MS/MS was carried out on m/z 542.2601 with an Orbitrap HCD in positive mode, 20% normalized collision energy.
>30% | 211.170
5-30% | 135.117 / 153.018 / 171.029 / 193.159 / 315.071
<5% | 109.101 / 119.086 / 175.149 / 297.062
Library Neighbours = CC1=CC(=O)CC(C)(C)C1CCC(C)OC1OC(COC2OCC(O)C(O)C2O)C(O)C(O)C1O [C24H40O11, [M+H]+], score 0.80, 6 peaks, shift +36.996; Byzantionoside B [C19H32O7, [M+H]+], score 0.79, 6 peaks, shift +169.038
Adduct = [M+NH4]+
Formula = C26H36O11
Fragments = 315.071 C13H15O9+; 211.170 C13H23O2+; 153.018 C7H5O4+
Smiles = CC1=CC(=O)CC(C)(C)C1CCC(C)OC1OC(COC(=O)c2cc(O)c(O)c(O)c2)C(O)C(O)C1O
